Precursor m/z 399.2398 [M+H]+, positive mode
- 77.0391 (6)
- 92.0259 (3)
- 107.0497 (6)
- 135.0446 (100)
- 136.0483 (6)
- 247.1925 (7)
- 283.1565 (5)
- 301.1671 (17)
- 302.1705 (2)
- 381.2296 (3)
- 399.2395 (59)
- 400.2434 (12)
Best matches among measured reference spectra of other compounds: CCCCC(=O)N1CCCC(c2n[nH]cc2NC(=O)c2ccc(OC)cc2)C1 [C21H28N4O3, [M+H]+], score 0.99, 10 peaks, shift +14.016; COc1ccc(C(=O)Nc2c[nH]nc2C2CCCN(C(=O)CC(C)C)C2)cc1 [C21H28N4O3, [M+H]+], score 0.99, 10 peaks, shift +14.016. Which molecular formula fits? C22H30N4O3. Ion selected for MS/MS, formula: C22H31N4O3+. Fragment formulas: 301.1671 C16H21N4O2+; 247.1925 C14H23N4+; 135.0446 C8H7O2+; 107.0497 C7H7O+; 77.0391 C6H5+. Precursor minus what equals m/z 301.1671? C6H10O. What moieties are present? amide; methoxy; benzene ring; piperidine; pyrazole. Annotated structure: COc1ccc(C(=O)Nc2c[nH]nc2C2CCCN(C(=O)CCC(C)C)C2)cc1. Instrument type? Bruker timsTOF Pro 2. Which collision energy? stepped 20/40/60 eV. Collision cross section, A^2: 201.5.
